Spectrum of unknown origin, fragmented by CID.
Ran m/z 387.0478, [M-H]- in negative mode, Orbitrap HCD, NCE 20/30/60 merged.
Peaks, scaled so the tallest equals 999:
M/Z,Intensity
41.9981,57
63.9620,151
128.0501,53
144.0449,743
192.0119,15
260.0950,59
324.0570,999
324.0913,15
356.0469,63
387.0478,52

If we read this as [M-H]-, the neutral should be 387.0478 + 1.0073 = 388.0551 Da.
113 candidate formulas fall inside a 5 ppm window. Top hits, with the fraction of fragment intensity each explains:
C18H16N2O4S2 -0.2 ppm, 96%
C12H15F3N2O7S -0.3 ppm, 94%
C8H20ClF2N4O5PS +0.6 ppm, 96%
C16H10F2N6O2S -0.8 ppm, 94%
Fragment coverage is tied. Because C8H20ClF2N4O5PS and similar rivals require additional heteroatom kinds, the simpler C18H16N2O4S2 is chosen (-0.2 ppm; RDBE 12).
Explained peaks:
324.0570 C17H12N2O3S-, loss of CH3OS
128.0501 C9H6N-, loss of C9H9NO4S2
63.9620 O2S-, loss of C18H15N2O2S
41.9981 CNO-, loss of C17H15NO3S2; cyanate
Substructure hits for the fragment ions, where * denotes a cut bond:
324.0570 *Cc1cccc(C(=O)NS(=O)(=O)c2cccc3ncccc23)c1
128.0501 *c1cccc2ncccc12
This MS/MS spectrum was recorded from C[S+]([O-])Cc1cccc(C(=O)NS(=O)(=O)c2cccc3ncccc23)c1, which has the formula C18H16N2O4S2.
